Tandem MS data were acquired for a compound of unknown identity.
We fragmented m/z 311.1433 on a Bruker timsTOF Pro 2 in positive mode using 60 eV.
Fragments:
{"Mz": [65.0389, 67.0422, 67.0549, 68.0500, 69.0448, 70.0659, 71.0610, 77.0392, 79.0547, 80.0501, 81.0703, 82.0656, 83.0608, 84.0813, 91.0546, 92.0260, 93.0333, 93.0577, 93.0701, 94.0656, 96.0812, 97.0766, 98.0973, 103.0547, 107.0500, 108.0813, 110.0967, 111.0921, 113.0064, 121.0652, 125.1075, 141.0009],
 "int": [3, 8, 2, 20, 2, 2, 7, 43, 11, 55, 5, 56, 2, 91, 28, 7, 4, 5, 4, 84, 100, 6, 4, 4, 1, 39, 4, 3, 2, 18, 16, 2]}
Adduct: [M+H]+
Formula: C15H22N2O3S
Smiles: CCOc1cccc(S(=O)(=O)N2CCCC3CNCC32)c1
Name: (4aS,7aS)-1-(3-ethoxybenzenesulfonyl)-octahydro-1H-pyrrolo[3,4-b]pyridine
